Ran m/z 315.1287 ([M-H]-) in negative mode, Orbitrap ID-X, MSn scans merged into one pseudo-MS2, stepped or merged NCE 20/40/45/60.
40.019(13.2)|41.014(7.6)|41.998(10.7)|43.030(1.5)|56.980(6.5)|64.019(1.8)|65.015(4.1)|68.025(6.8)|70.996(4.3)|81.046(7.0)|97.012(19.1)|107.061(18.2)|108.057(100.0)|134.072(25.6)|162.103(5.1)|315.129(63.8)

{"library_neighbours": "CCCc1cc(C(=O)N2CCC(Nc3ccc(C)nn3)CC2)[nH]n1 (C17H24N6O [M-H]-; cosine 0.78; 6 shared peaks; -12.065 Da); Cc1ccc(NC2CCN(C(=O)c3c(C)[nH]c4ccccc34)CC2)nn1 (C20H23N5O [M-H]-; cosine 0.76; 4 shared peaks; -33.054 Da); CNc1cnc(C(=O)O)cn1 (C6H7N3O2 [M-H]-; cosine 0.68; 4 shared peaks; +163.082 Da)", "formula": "C16H20N4OS", "precursor_ion": "C16H19N4OS-", "fragments": "134.072 C7H8N3-, 108.057 C5H6N3-, 107.061 C6H7N2-, 97.012 C5H5S-, 81.046 C4H5N2-, 41.998 CNO-, 40.019 C2H2N-", "diagnostic_ions": "41.998 = cyanate", "rdbe": "9", "smiles": "Cc1csc(C(=O)N2CCC(Nc3cc(C)ncn3)CC2)c1"}
